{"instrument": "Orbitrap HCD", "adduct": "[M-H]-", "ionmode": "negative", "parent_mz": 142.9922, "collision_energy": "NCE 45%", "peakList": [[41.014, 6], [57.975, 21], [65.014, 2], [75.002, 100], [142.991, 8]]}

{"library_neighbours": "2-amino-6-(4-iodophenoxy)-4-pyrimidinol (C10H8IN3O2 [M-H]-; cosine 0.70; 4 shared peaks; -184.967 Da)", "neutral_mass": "143.9993", "candidate_formulas": "C4H4N2O2S (+0.9 ppm), C3H6ClFO3 (+3.7 ppm)", "formula": "C4H4N2O2S", "class": "Organoheterocyclic compounds > Diazines", "smiles": "O=C1CC(=O)NC(S)=N1", "name": "2-THIOBARBITURIC ACID"}
